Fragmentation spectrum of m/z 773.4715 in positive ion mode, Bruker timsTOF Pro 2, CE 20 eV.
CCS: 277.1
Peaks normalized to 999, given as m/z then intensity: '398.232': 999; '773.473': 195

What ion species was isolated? [2M+Na]+
Provide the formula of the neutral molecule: C22H33NO4
